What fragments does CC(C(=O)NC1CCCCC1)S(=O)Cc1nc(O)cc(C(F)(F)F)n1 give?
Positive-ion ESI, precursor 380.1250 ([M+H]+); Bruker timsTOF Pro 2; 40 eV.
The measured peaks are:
72.0449 205
74.0603 999
83.0858 314
126.0920 196
126.1290 149
154.1231 238
155.1307 354
172.1339 199
178.0357 143
192.0385 437
208.9994 369
224.9946 719
Collision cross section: 180.6
